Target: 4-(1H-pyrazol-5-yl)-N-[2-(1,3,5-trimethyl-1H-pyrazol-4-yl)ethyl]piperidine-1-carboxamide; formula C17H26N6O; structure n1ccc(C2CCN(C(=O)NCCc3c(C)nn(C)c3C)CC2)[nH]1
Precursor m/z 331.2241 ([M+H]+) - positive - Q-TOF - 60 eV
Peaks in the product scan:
137.1085 100 (C8H13N2+) | 81.0456 100 (C4H5N2+) | 135.0927 61 (C8H11N2+) | 107.0609 43 (C6H7N2+) | 80.0510 28 (C5H6N+) | 150.1033 27 (C8H12N3+) | 108.0815 26 (C7H10N+) | 95.0614 23 (C5H7N2+) | 152.1184 20 (C8H14N3+) | 94.0651 17 (C6H8N+) | 81.0584 16 (C5H7N+) | 133.0756 13 (C8H9N2+) | 93.0583 12 (C6H7N+) | 119.0613 12 (C7H7N2+) | 122.0840 12 (C7H10N2+) | 109.0764 11 (C6H9N2+) | 121.0759 10 (C7H9N2+) | 120.0698 7 (C7H8N2+) | 106.0658 7 (C7H8N+) | 93.0453 7 (C5H5N2+)
